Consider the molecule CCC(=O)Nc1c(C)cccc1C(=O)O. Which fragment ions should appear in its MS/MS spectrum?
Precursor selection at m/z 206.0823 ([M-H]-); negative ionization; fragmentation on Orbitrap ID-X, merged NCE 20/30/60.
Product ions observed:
          m/z    norm. int.    annotation
-----------------------------------------
      55.0185          0.10        C3H3O-
     106.0659          1.00        C7H8N-
     144.0815          0.10      C10H10N-
     150.0555          0.64      C8H8NO2-
     162.0919          0.35     C10H12NO-
     206.0814          0.22    C11H12NO3-
